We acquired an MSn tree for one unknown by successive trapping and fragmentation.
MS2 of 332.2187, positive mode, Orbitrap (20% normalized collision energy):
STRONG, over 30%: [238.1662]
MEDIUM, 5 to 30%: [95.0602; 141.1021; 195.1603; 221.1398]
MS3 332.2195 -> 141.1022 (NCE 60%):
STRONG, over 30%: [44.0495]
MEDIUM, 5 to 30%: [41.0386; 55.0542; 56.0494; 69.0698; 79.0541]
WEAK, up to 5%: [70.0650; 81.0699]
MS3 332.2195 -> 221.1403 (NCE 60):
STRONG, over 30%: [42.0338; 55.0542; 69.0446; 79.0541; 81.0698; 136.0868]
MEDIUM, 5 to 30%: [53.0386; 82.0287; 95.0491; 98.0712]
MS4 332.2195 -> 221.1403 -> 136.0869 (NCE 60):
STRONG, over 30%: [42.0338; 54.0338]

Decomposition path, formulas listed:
C16H26N7O+ -(C9H13N5)-> C7H13N2O+
C16H26N7O+ -(C5H9N3)-> C11H17N4O+ -(C4H7NO)-> C7H10N3+
Identify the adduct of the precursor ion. [M+H]+. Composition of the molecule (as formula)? C16H25N7O. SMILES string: Cc1nc(C)n(CC2CCCN(C(=O)NC(C)c3cn[nH]c3)C2)n1.
